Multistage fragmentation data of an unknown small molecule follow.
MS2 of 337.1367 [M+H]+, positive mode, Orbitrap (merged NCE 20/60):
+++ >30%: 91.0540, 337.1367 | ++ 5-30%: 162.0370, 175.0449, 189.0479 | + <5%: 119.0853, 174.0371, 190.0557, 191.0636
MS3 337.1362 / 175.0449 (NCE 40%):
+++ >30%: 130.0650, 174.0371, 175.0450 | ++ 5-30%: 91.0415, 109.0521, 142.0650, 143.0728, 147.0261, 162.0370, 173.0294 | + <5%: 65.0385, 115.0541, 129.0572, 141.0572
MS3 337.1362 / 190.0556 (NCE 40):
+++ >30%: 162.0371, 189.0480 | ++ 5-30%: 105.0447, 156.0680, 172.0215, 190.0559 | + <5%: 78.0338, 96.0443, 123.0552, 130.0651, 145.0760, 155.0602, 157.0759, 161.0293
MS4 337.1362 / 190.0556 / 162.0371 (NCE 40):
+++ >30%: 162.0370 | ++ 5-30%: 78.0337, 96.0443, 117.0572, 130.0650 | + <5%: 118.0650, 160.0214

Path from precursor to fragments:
C20H21N2OS+, minus C10H12NO gives C10H9NS+
C20H21N2OS+, minus C10H11O gives C10H10N2S+, minus CH2N gives C9H8NS+
{"formula": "C20H20N2OS", "smiles": "CCC(C(=O)NCc1ccnc(-c2cccs2)c1)c1ccccc1"}
